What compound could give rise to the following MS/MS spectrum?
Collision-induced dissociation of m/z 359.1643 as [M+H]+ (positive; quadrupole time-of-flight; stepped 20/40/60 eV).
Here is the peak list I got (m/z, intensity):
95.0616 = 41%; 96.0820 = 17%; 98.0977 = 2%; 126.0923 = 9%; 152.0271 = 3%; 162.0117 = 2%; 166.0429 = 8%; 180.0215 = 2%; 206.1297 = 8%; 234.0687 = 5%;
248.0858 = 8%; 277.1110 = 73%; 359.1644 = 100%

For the [M+H]+ case the neutral comes to 359.1643 - 1.0073 = 358.1570 Da.
Elemental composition C19H23ClN4O (+2.7 ppm, RDBE 10), picked from 74 formulas within 10 ppm.
Consistent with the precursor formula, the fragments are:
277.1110 C15H18ClN2O+, loss of C4H6N2
248.0858 C14H15ClNO+, loss of C5H9N3
206.1297 C11H16N3O+, loss of C8H8ClN
166.0429 C9H9ClN+, loss of C10H15N3O
126.0923 C7H12NO+, loss of C12H12ClN3
96.0820 C6H10N+, loss of C13H14ClN3O
95.0616 C5H7N2+, loss of C14H17ClN2O
Structural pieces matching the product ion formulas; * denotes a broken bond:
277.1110 *CN1CCC(C(=O)N2CCc3cc(Cl)ccc32)CC1
248.0858 *CCC(CC*)C(=O)N1CCc2cc(Cl)ccc21
206.1297 *C(=O)C1CCN(Cc2nccn2C)CC1
126.0923 *CN1CCC(C(*)=O)CC1
The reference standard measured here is 5-chloro-1-{1-[(1-methyl-1H-imidazol-2-yl)methyl]piperidine-4-carbonyl}-2,3-dihydro-1H-indole, C19H23ClN4O, c1(Cl)ccc2c(c1)CCN2C(=O)C1CCN(Cc2nccn2C)CC1.
